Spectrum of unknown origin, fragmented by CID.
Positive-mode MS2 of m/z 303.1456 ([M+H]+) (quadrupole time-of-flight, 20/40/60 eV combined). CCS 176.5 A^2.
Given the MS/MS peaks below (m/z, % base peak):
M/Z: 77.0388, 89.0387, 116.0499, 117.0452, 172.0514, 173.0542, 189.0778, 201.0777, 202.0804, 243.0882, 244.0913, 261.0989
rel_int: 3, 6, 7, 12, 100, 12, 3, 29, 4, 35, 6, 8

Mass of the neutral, [M+H]+ basis: 303.1456 - 1.0073 = 302.1383 Da
33 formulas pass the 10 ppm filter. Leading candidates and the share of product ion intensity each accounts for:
C8H24ClN6O2P -1.2 ppm, 83%
C15H18N4O3 +1.4 ppm, 90%
C13H23N2O4P -4.0 ppm, 82%
C11H22F3N2O2P +4.1 ppm, 83%
Preferred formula C15H18N4O3 -- +1.4 ppm, RDBE 9, strongest fragment support.
Formulas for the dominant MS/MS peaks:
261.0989 C12H13N4O3+, loss of propene (C3H6)
243.0882 C12H11N4O2+, loss of C3H8O
201.0777 C10H9N4O+, loss of C5H10O2
172.0514 C9H6N3O+, loss of C6H13NO2
We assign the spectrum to propan-2-yl 3-[(2-phenyl-2H-1,2,3-triazol-4-yl)formamido]propanoate, formula C15H18N4O3, SMILES CC(C)OC(=O)CCNC(=O)c1cnn(-c2ccccc2)n1.
